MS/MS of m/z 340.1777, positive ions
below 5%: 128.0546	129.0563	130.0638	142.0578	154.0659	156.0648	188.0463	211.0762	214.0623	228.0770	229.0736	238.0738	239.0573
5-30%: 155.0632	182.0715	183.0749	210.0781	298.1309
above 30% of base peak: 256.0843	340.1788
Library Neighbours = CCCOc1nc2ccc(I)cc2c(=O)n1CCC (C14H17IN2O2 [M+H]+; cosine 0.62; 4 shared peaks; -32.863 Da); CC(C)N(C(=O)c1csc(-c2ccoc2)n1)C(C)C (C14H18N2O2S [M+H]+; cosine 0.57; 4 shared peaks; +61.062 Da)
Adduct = [M+H]+
Formula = C18H21N5O2
Smiles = c12cnn(C(C)C)c1nc(C=Cc1ccnn1CCC)cc2C(=O)O
Instrument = Bruker timsTOF Pro 2
Collision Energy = stepped 20/40/60 eV
Ccs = 191.3
